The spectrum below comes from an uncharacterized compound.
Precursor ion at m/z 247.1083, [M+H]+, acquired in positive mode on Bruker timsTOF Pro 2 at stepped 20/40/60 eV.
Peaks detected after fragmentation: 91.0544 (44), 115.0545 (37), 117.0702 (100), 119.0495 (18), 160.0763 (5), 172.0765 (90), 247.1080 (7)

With [M+H]+ as the ion type, we get M = 247.1083 - 1.0073 = 246.1010.
Formula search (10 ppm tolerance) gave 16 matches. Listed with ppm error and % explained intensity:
C13H14N2O3 +2.4 ppm, 100%
C11H16F2N2S +3.2 ppm, 49%
C7H15N6O2P +6.6 ppm, 100%
C11H11FN6 -7.7 ppm, 62%
C13H14F4 -8.7 ppm, 49%
Parsimony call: C13H14N2O3 (+2.4 ppm, RDBE 8) beats C7H15N6O2P, which covers the fragments equally but needs more heteroatom kinds.
Peak-by-peak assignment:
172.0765 C11H10NO+, loss of C2H5NO2
160.0763 C10H10NO+, loss of C3H5NO2
91.0544 C7H7+, loss of C6H8N2O3
Portions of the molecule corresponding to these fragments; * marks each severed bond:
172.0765 *Cc1ncc(-c2ccc(C)cc2)o1
160.0763 *c1ncc(-c2ccc(C)cc2)o1
91.0544 *c1ccc(C)cc1
What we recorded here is 2-hydroxy-N-{[5-(4-methylphenyl)-1,3-oxazol-2-yl]methyl}acetamide, with formula C13H14N2O3 and SMILES c1cc(C)ccc1-c1cnc(CNC(=O)CO)o1.
